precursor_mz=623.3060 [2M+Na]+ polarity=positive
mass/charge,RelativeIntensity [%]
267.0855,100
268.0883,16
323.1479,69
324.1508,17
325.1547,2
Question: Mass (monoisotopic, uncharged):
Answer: 300.1586
Question: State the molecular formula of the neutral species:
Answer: C16H20N4O2
Question: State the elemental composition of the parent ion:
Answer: C32H40N8NaO4+
Question: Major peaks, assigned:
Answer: 323.1479 C16H20N4NaO2+; 267.0855 C12H12N4NaO2+
Question: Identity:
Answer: tert-butyl (2S)-1-{pyrido[2,3-b]pyrazin-6-yl}pyrrolidine-2-carboxylate
Question: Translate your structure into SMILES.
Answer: CC(C)(C)OC(=O)C1CCCN1c1ccc2nccnc2n1
Question: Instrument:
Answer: Bruker timsTOF Pro 2
Question: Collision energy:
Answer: stepped 20/40/60 eV
Question: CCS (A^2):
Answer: 239.2
